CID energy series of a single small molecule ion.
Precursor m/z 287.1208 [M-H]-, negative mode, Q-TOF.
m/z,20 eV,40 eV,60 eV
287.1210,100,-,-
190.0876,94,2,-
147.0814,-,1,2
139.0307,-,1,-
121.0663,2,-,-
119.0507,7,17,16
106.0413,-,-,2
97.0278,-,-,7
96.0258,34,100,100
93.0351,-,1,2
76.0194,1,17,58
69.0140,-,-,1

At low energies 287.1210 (C16H16FN2O2-) dominates the spectrum; 96.0258 (C5H3FN-) does so at high energies.
fragments: 190.0876 C11H12NO2-; 119.0507 C8H7O-; 96.0258 C5H3FN-; 76.0194 C5H2N-
formula: C16H17FN2O2
smiles: CC(CCc1ccc(O)cc1)NC(=O)c1cncc(F)c1
name: 5-fluoro-N-[4-(4-hydroxyphenyl)butan-2-yl]pyridine-3-carboxamide
